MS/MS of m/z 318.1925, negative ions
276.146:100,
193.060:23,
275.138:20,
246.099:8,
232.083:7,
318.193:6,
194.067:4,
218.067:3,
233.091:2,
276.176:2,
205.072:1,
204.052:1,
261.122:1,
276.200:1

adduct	[M-H]-
formula	C16H25N5O2
precursor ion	C16H24N5O2-
fragments	276.146 C13H18N5O2-; 275.138 C13H17N5O2-; 193.060 C7H7N5O2-
neutral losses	C3H6 (propene) to 276.146
smiles	CC(C)n1c(NC2CCCCC2)nc2c1c(=O)n(C)c(=O)n2C
name	8-(cyclohexylamino)-7-isopropyl-1,3-dimethyl-3,7-dihydro-1H-purine-2,6-dione
instrument	Orbitrap ID-X
collision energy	NCE 45%
